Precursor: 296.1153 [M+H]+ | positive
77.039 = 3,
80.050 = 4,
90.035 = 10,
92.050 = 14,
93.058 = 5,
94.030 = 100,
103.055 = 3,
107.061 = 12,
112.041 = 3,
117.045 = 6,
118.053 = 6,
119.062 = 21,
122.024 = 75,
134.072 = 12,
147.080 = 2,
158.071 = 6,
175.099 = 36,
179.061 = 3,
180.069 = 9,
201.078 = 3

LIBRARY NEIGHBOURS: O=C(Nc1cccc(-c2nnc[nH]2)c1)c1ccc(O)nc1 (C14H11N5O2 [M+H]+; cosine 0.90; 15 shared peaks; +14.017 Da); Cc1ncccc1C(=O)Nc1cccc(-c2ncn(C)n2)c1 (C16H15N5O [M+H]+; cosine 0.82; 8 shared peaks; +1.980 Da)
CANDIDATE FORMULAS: C12H22FNO2S2 (+1.4 ppm), C15H13N5O2 (+3.7 ppm), C9H15F2N5O4 (-4.0 ppm), C11H18FNO7 (+4.4 ppm); 30 CHNOPSFCl formulas within 10 ppm
FORMULA: C15H13N5O2
SMILES: c1(-c2cccc(NC(=O)c3cccnc3O)c2)n[nH]c(C)n1
INSTRUMENT: Bruker timsTOF Pro 2
COLLISION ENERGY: 60 eV
CCS: 173.0
